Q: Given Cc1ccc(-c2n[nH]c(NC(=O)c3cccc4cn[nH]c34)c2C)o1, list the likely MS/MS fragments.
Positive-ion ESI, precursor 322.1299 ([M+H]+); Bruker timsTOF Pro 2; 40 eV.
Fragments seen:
90.0340 8
117.0452 23
131.0610 7
145.0402 100
304.1195 4
CCS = 175.1
